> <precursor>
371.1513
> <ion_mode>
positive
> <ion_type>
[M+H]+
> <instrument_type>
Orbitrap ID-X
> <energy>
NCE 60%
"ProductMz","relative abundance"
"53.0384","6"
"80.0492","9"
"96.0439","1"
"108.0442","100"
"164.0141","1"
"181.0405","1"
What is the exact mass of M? 370.1441
Ion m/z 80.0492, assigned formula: C5H6N+
Determine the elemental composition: C19H19FN4O3
Sum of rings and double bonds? 12
Suggested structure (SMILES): Cn1cccc1C(=O)N1CCC(n2c(=O)[nH]c3ccc(F)cc3c2=O)CC1
